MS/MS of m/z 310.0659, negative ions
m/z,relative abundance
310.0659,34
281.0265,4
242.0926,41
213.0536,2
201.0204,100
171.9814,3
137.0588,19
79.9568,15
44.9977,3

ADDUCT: [M-H]-
FORMULA: C13H14FN3O3S
FRAGMENTS: 281.0265 C11H8FN3O3S-; 201.0204 C6H7N3O3S-; 137.0588 C6H7N3O-; 79.9568 O3S-
RDBE: 8
SMILES: CCOc1ncc(NS(=O)(=O)Cc2ccccc2F)cn1
INSTRUMENT: Orbitrap ID-X
COLLISION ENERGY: NCE 30
